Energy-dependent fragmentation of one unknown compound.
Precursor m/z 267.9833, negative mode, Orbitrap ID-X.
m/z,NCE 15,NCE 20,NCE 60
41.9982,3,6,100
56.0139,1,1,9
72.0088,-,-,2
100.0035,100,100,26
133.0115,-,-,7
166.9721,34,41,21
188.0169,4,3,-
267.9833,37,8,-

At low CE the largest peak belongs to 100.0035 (C3H2NO3-); by high CE, 41.9982 (CNO-) is largest.
{"adduct": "[M-H]-", "formula": "C11H8ClNO3S", "smiles": "O=C(O)CNC(=O)c1sc2ccccc2c1Cl"}
